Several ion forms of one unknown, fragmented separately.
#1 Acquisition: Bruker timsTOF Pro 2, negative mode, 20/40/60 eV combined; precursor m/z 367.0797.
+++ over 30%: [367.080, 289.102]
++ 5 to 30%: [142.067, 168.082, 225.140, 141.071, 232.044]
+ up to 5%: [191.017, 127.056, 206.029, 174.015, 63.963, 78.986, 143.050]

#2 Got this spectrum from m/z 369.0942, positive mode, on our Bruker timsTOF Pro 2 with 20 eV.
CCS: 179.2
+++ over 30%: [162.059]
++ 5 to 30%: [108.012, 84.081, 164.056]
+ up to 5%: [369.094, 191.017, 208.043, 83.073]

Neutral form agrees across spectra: 368.0870 from 367.0797 as [M-H]-; 368.0869 from 369.0942 as [M+H]+.
formula: C16H20N2O4S2
fragments: from the [M+H]+ precursor, 162.059 C6H12NO2S+, 108.012 C2H6NO2S+, 84.081 C5H10N+
smiles: CS(=O)(=O)N1CCC(NS(=O)(=O)c2ccc3ccccc3c2)CC1
